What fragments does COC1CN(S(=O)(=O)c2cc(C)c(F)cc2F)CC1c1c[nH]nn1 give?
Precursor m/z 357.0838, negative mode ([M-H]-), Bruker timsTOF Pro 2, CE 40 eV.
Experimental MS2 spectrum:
213.0831(3)
206.0089(4)
190.9984(18)
186.0020(3)
138.0671(28)
135.0676(3)
133.0516(3)
127.0363(100)
123.0434(21)
107.0297(19)
95.0483(6)
94.0400(4)
